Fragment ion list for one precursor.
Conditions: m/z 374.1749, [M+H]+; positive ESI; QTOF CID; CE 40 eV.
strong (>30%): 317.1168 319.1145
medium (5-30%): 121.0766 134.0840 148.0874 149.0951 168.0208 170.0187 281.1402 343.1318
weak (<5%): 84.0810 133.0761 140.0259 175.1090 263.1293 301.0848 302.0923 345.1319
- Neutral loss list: CH5N (methylamine) to 343.1318
- Candidate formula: C19H24ClN5O
- Canonical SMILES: CNc1ccc(Cl)c(C(=O)NCc2ccnc(N3CCN(C)CC3)c2)c1
